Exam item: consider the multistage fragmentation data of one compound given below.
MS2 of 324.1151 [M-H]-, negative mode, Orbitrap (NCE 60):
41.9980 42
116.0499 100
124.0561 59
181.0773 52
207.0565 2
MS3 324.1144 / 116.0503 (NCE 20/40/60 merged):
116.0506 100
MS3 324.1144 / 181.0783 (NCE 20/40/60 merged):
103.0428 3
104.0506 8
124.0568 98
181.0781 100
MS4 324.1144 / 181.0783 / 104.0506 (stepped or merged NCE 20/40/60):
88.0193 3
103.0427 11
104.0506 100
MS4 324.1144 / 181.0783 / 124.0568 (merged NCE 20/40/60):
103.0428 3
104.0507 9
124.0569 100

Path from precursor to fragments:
C18H15FN3O2-, minus C10H9FN2O2 gives C8H6N-
C18H15FN3O2-, minus C9H5NO gives C9H10FN2O-, minus C2H4FNO gives C7H6N-
C18H15FN3O2-, minus C9H5NO gives C9H10FN2O-, minus C2H3NO gives C7H7FN-
Empirical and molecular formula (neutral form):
C18H16FN3O2
Structure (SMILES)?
c12ccccc1[nH]cc2C(=O)NCC(=O)Nc1ccc(C)c(F)c1
Can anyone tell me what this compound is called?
N-(3-fluoro-4-methylphenyl)-2-[(1H-indol-3-yl)formamido]acetamide
